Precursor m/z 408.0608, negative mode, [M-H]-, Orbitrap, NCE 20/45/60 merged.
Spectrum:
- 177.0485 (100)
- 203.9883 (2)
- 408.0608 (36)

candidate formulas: C18H20ClN3O2S2 (-1.1 ppm), C17H14F6NO2P (+3.5 ppm), C15H11F3N7O2P (+4.1 ppm), C12H25Cl2N3O4S2 (+4.2 ppm), C24H9F2N3O2 (+4.4 ppm); 109 CHNOPSFCl formulas within 5 ppm
formula: C18H20ClN3O2S2
smiles: Cc1nn(CCNS(=O)(=O)c2cccc(Cl)c2C)c(C)c1-c1ccsc1
